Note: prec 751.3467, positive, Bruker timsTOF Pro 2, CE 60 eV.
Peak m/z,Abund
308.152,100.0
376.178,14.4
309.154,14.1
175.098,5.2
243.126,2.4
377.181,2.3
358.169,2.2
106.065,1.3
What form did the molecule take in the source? [2M+H]+
Molecular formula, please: C21H21N5O2
Compound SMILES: c1cc(NC(=O)C2CC2)ccc1CC(=O)Nc1cccc(-c2n[nH]c(C)n2)c1
